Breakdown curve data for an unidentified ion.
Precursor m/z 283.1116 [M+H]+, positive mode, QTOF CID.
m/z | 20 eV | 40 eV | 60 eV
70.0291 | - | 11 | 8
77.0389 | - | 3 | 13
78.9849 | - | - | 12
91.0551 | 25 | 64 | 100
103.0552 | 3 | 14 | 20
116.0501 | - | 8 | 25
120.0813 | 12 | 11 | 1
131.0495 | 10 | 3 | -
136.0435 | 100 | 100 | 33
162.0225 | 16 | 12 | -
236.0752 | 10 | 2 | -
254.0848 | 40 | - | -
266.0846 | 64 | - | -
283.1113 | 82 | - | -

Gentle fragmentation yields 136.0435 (C4H10NO2S+) as the main ion, while stronger fragmentation makes 91.0551 (C7H7+) the main ion.
- Which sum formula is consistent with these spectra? C13H18N2O3S
- Annotated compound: 4-(3-amino-2-phenylpropanoyl)-1lambda6-thiomorpholine-1,1-dione
- Structure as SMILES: NCC(C(=O)N1CCS(=O)(=O)CC1)c1ccccc1
